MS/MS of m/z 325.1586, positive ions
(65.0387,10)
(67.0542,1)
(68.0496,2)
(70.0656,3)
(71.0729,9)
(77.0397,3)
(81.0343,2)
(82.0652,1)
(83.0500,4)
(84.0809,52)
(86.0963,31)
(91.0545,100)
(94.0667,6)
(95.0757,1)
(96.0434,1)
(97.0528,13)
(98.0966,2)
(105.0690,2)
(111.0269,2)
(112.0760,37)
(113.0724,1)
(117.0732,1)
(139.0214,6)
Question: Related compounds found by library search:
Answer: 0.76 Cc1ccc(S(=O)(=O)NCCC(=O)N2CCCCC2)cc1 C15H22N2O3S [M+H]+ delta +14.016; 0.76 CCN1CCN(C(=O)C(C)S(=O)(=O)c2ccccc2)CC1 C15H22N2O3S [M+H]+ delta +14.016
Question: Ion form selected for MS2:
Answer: [M+H]+
Question: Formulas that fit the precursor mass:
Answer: C16H24N2O3S (+1.7 ppm), C13H25FN2O4S (-1.8 ppm), C13H22F6O2 (-3.3 ppm), C10H25N6O2PS (+4.9 ppm); 39 CHNOPSFCl formulas within 10 ppm
Question: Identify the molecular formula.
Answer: C16H24N2O3S
Question: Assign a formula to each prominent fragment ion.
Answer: 112.0760 C6H10NO+; 91.0545 C7H7+; 84.0809 C5H10N+
Question: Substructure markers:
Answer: 77.0397 = phenyl
Question: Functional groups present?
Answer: sulfone, urea, benzene ring
Question: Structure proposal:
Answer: C=C(C)CN(C)C(=O)NC(C)CS(=O)(=O)c1ccc(C)cc1
Question: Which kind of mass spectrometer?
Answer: Bruker timsTOF Pro 2
Question: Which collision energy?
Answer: 60 eV
Question: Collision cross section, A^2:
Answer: 174.3
